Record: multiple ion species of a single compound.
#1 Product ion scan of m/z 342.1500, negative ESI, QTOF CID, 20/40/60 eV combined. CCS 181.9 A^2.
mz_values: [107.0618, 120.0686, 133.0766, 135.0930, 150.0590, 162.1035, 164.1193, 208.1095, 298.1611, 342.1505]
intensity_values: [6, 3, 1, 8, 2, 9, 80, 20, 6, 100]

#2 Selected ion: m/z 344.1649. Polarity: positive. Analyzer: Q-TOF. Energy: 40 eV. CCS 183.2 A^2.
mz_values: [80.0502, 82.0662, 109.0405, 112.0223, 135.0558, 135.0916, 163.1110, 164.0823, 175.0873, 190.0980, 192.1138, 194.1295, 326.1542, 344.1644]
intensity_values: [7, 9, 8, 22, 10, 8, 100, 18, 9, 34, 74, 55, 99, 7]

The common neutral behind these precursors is 343.1573 from 342.1500 as [M-H]-; 343.1576 from 344.1649 as [M+H]+.
FORMULA	C15H25N3O4S
FRAGMENTS	from the [M-H]- precursor, 298.1611 C14H24N3O2S-; 208.1095 C10H14N3O2-; 164.1193 C9H14N3-; 162.1035 C9H12N3-; 135.0930 C8H11N2-
SMILES	Cc1nc(C2CCN(S(=O)(=O)CCC(C)C)CC2)[nH]c1C(=O)O
